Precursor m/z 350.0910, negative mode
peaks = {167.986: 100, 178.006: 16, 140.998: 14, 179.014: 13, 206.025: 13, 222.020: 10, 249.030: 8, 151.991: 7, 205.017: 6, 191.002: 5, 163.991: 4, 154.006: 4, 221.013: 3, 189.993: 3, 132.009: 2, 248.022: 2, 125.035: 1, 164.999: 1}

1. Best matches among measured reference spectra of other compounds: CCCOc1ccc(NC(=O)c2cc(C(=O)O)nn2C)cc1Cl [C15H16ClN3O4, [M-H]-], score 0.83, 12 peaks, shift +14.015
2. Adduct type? [M-H]-
3. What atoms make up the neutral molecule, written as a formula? C16H18ClN3O4
4. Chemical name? 5-{[3-chloro-4-(2-methylpropoxy)phenyl]carbamoyl}-1-methyl-1H-pyrazole-3-carboxylic acid
5. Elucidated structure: Cn1nc(C(=O)O)cc1C(=O)Nc1ccc(OCC(C)C)c(Cl)c1
6. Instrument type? Bruker timsTOF Pro 2
7. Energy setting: 40 eV
8. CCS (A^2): 199.3
